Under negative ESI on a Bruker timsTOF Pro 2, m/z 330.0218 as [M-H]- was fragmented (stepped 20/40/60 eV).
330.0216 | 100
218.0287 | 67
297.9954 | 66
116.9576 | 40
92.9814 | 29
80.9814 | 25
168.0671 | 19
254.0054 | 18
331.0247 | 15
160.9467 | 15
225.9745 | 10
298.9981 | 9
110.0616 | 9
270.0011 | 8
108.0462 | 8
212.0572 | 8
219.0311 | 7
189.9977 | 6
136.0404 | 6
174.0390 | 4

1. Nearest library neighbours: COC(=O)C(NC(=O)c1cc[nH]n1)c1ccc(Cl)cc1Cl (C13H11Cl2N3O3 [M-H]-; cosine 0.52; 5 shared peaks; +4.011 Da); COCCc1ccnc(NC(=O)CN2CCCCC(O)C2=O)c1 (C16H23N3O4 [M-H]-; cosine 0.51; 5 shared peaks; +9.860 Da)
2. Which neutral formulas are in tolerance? C13H14ClNO5S (+2.9 ppm), C9H4F3N7O4 (+4.2 ppm), C11H17Cl2FNO3P (-4.9 ppm), C12H3F2N7O3 (+7.7 ppm); 90 CHNOPSFCl formulas within 10 ppm
3. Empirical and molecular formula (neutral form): C13H14ClNO5S
4. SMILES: Clc1ccc(C(=O)NC(C(=O)OC)C2CC(C(=O)O)C2)s1
